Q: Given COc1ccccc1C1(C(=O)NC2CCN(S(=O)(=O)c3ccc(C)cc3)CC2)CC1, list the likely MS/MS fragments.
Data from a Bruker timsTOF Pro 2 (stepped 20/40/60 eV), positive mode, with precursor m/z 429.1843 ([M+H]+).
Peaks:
[[429.1853 46],[175.0765 42],[147.0816 100],[132.0581 7],[131.0503 2],[129.0707 2],[119.0866 12],[117.0708 6],[115.0553 5],[107.0501 6],[91.0550 56]]
CCS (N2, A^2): 202.4
